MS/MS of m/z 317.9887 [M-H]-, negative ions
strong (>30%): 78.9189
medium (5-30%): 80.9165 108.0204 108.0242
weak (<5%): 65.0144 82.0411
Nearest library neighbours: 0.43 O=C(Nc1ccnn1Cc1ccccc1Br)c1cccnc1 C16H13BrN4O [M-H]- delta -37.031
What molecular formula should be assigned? C13H10BrN3O2
SMILES: O=C(Nc1cc[nH]n1)C1=Cc2cc(Br)ccc2OC1
Which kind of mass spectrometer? Bruker timsTOF Pro 2
Which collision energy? 60 eV
CCS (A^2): 162.0
